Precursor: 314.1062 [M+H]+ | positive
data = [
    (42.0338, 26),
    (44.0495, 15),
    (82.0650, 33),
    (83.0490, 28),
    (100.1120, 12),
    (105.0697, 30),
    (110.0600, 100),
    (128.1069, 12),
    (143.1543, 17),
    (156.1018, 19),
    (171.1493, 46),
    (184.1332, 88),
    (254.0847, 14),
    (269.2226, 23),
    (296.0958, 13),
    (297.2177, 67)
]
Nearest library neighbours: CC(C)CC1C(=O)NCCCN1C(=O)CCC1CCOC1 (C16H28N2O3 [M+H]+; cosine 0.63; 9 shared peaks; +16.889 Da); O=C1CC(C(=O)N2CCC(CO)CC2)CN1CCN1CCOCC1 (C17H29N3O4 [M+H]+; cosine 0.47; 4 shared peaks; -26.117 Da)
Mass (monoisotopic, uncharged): 313.0984
What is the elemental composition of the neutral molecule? C14H19NO5S
Interpreted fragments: 110.0600 C6H8NO+, 105.0697 C8H9+, 83.0490 C5H7O+, 82.0650 C5H8N+, 42.0338 C2H4N+
Total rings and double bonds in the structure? 6
Can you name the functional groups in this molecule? carboxylic acid; sulfonamide; benzene ring; morpholine
Suggested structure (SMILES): Cc1ccc(S(=O)(=O)N2CCOC(CC(=O)O)C2)cc1C
Instrument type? Orbitrap ID-X, MSn scans merged into one pseudo-MS2
Which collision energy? NCE 15/20/40/60 merged
